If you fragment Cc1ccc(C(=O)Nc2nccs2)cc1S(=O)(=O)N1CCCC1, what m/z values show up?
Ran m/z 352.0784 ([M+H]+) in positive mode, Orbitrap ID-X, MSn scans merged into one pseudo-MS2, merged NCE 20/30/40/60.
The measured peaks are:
[65.038, 11 / 70.065, 5 C4H8N+ / 79.054, 6 / 89.038, 16 C7H5+ / 90.046, 5 C7H6+ / 91.054, 47 C7H7+ / 105.033, 6 C7H5O+ / 106.041, 6 / 107.049, 6 / 118.041, 6 C8H6O+ / 119.049, 33 C8H7O+ / 134.036, 6 / 134.990, 7 C7H3OS+ / 135.044, 17 / 151.992, 8 / 176.107, 7 / 183.011, 45 C8H7O3S+ / 204.102, 5 / 252.069, 100 C12H14NO3S+ / 352.079, 64 C15H18N3O3S2+]
